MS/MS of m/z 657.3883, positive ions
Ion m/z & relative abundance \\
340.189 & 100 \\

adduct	[2M+Na]+
formula	C19H27NO3
fragments	340.189 C19H27NNaO3+
instrument	Bruker timsTOF Pro 2
collision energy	stepped 20/40/60 eV
ccs	248.6
